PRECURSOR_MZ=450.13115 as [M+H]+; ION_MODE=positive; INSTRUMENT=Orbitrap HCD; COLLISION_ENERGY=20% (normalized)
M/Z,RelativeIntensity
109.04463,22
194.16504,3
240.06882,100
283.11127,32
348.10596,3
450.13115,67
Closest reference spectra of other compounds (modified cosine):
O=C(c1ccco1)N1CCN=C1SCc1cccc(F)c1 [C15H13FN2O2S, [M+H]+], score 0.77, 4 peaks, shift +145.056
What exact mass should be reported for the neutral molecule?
449.1243
Formula:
C21H24FN3O3S2
Identify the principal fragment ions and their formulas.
283.11127 C13H19N2O3S+, 240.06882 C11H14NO3S+, 109.04463 C7H6F+
Identify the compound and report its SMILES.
CCN(CC)S(=O)(=O)c1ccc(C(=O)N2CCN=C2SCc2cccc(F)c2)cc1
